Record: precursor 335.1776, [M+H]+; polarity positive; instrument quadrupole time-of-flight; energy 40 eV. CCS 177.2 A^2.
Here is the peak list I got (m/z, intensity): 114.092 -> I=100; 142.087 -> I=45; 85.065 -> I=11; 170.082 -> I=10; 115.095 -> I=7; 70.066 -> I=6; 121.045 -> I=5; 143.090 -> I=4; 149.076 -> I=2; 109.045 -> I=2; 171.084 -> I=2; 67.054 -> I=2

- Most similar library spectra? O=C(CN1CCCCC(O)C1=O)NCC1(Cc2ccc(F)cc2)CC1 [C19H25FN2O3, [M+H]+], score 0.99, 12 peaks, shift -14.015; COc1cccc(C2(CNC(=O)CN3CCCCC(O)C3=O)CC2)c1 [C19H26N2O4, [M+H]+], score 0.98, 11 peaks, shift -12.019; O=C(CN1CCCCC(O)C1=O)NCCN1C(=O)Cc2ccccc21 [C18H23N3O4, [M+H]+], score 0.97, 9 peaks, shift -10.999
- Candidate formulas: C13H27ClN6S (-1.0 ppm), C18H23FN2O3 (+3.2 ppm), C12H25F3N2O5 (-3.7 ppm); 40 CHNOPSFCl formulas within 10 ppm
- Formula: C18H23FN2O3
- Formula, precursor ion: C18H24FN2O3+
- Candidate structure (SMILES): O=C(CN1CCCCC(O)C1=O)NCC1(c2ccc(F)cc2)CC1
